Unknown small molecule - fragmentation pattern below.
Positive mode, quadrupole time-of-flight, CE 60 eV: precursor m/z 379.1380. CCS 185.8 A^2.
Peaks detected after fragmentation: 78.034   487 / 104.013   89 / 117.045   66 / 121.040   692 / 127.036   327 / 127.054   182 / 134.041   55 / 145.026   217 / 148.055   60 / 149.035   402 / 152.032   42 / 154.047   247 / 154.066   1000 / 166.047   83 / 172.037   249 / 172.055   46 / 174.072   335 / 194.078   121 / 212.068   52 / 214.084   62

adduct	[M+H]+
formula	C18H17F3N4O2
smiles	NC(=O)c1ccc(C(=O)NC2CCN(c3ccccc3C(F)(F)F)C2)cn1
